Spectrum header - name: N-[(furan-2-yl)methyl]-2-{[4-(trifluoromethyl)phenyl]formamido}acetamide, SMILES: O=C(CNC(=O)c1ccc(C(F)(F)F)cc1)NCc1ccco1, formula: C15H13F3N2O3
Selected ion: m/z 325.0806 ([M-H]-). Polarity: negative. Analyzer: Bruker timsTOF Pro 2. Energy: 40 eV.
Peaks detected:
96.0460 35 C5H6NO-
144.0259 3
145.0271 100 C7H4F3-
151.0524 3
155.0303 4
179.0450 7
182.0406 2
184.0376 31 C9H5F3N-
202.0480 12 C9H7F3NO-
228.0274 10 C10H5F3NO2-
245.0547 3 C10H8F3N2O2-
